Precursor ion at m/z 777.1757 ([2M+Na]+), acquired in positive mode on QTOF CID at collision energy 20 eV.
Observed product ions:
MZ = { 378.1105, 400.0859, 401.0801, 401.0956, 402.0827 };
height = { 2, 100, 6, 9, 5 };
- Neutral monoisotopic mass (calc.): 377.0946
- From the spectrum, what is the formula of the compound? C19H15N5O2S
